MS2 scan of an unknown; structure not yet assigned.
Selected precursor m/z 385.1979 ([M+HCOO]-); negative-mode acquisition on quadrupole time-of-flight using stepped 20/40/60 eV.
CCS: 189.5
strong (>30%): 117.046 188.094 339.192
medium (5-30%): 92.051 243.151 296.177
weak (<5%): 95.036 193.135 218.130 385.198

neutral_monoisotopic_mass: 340.2012. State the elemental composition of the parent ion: C19H25N6O3-. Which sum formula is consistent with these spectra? C18H24N6O. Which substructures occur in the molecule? urea, benzene ring. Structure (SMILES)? CC(NC(=O)NCCC1=CCCCC1)c1nnnn1-c1ccccc1.
